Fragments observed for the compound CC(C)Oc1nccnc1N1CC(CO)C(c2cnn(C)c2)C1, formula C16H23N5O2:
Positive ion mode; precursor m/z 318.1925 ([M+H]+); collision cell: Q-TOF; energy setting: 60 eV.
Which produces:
124.051 100 C5H6N3O+
97.040 57 C4H5N2O+
95.061 31 C5H7N2+
69.045 29 C3H5N2+
79.030 24 C4H3N2+
94.065 13 C6H8N+
80.050 8 C5H6N+
132.068 8 C8H8N2+
121.076 8 C7H9N2+
83.061 8 C4H7N2+
77.039 7
105.045 7 C6H5N2+
95.025 6 C4H3N2O+
131.061 6 C8H7N2+
93.057 6 C6H7N+
106.065 5 C7H8N+
Ion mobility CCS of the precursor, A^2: 181.0
